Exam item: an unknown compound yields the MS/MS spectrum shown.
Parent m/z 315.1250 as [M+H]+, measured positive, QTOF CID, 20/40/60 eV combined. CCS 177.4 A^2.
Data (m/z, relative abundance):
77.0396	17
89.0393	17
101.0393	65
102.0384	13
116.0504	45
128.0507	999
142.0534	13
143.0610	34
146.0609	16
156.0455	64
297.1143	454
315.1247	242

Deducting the [M+H]+ adduct from the precursor gives 315.1250 - 1.0073 = 314.1177 Da.
Mass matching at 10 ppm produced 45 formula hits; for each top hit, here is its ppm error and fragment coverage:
C16H15FN4O2 -0.6 ppm, 99%
C17H19N2O2P -2.2 ppm, 99%
C18H19ClN2O -2.8 ppm, 99%
C19H14N4O +3.1 ppm, 99%
C9H12F2N10O +4.3 ppm, 99%
Rather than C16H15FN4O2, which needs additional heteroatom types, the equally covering C19H14N4O is selected (+3.1 ppm, RDBE 15).
Interpretation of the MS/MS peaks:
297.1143 C19H13N4+, loss of water (H2O)
156.0455 C10H6NO+, loss of C9H9N3
143.0610 C9H7N2+, loss of C10H8N2O
128.0507 C9H6N+, loss of C10H9N3O
Compound: O=C(Nc1cccc(-c2ccn[nH]2)c1)c1ccc2ccccc2n1; Formula: C19H14N4O
